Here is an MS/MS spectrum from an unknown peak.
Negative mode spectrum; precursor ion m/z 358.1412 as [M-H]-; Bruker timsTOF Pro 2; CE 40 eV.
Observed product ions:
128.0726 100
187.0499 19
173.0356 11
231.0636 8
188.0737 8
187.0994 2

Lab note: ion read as [M-H]-, so M = 358.1412 + 1.0073 = 359.1485 Da.
Candidates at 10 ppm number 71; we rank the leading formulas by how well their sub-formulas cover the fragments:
C18H21N3O5 +1.0 ppm, 100%
C15H28ClF2NO2S -3.5 ppm, 100%
C16H18FN7O2 -5.9 ppm, 100%
C16H26NO6P -3.6 ppm, 95%
C12H22N7O4P +3.9 ppm, 95%
Tied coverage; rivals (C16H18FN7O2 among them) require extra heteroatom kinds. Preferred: C18H21N3O5, +1.0 ppm, RDBE 10.
With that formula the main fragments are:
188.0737 C11H10NO2-, loss of C7H10N2O3
187.0499 C10H7N2O2-, loss of C8H13NO3
173.0356 C9H5N2O2-, loss of C9H15NO3
128.0726 C6H10NO2-, loss of C12H10N2O3
Solution: 1-{3-[3-(4-methoxyphenyl)-1,2,4-oxadiazol-5-yl]propanoyl}-3-methylpyrrolidine-3-carboxylic acid (C18H21N3O5), SMILES COc1ccc(-c2noc(CCC(=O)N3CCC(C)(C(=O)O)C3)n2)cc1.
